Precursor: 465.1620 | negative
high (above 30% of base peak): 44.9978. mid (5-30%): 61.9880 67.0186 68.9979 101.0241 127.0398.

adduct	[M+HCOO]-
neutral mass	420.1632
candidate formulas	C15H28F3N2O6P (+0.2 ppm), C18H28O11 (+1.5 ppm), C23H24N4O2S (+4.3 ppm); 89 CHNOPSFCl formulas within 5 ppm
formula	C18H28O11
fragments	127.0398 C6H7O3-; 101.0241 C4H5O3-; 44.9978 CHO2-
smiles	C1(CO)OC(OC2OC=C(C(=O)OC)C3CC(OC)OC(C)C23)C(O)C(O)C1O
reported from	Cornus officinalis, Sarracenia purpurea, Sarracenia alata
instrument	Orbitrap ID-X
collision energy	60% (normalized)
